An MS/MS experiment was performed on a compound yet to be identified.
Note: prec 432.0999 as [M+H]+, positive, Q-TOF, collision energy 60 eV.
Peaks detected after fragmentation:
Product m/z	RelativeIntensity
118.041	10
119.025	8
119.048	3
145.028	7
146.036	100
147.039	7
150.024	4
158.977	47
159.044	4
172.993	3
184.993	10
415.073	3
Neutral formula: C20H19Cl2N5O2
Resolved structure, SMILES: NC(=O)c1cnn2c(C(=O)N3CCC(Cc4cc(Cl)ccc4Cl)CC3)ccnc12
Compound: 7-{4-[(2,5-dichlorophenyl)methyl]piperidine-1-carbonyl}pyrazolo[1,5-a]pyrimidine-3-carboxamide
